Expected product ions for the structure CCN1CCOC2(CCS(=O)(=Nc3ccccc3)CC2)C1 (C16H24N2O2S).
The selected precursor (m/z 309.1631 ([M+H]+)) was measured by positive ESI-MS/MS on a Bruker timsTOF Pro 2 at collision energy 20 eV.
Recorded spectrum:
92.050 8 C6H6N+
102.092 3 C5H12NO+
154.123 5 C9H16NO+
168.139 4 C10H18NO+
200.111 31 C10H18NOS+
202.126 18
216.106 18 C10H18NO2S+
217.114 52
309.164 100 C16H25N2O2S+
CCS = 171.5
